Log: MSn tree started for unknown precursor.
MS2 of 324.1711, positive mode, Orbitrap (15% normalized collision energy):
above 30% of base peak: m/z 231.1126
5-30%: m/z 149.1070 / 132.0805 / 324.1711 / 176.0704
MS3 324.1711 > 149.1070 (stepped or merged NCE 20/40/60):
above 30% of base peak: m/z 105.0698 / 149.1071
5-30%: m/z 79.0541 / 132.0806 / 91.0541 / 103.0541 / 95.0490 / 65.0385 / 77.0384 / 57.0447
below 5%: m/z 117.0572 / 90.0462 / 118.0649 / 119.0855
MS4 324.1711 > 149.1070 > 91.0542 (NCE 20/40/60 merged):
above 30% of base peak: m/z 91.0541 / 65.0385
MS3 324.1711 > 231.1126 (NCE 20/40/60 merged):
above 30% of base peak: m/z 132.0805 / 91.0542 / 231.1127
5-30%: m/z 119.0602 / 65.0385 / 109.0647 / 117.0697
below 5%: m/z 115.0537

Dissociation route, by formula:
C19H22N3O2+ -(C10H9NO2)-> C9H13N2+ -(C2H6N2)-> C7H7+
C19H22N3O2+ -(C6H7N)-> C13H15N2O2+
Give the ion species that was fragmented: [M+H]+
Predicted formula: C19H21N3O2
Any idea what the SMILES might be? CC(=NNC(=O)CCC(=O)Nc1ccccc1)c1ccc(C)cc1
